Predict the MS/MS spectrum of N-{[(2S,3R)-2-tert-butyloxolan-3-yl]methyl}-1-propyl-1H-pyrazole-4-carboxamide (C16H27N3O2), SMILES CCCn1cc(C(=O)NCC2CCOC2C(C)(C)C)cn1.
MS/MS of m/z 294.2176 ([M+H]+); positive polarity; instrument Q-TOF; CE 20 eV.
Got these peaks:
strong (>30%): 137.072
medium (5-30%): 154.098 166.098 294.218
weak (<5%): 95.024 123.117 140.144
CCS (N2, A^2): 175.3
